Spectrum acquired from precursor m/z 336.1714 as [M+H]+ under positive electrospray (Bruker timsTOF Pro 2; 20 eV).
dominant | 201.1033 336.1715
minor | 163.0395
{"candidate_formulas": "C13H21N9S (+0.2 ppm), C15H24F3N3S (-0.5 ppm), C14H26ClF4NO (+0.7 ppm), C20H21N3O2 (+2.2 ppm), C9H23F2N5O6 (+7.4 ppm); 37 CHNOPSFCl formulas within 10 ppm", "formula": "C20H21N3O2", "fragments": "201.1033 C12H13N2O+", "smiles": "Cc1ccccc1NC(=O)CN1CCC2(C1)C(=O)Nc1ccccc12"}
